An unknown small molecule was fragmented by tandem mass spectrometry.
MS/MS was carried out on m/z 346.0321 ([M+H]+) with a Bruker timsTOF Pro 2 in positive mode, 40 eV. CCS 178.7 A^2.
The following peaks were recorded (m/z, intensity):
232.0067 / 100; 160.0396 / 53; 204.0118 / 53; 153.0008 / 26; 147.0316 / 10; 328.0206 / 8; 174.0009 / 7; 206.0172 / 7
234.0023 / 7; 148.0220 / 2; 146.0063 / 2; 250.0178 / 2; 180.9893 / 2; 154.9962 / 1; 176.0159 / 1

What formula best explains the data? C15H11N3O3S2
Proposed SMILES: Cc1cnc(NC(=O)c2csc(-c3ccc4c(c3)OCO4)n2)s1
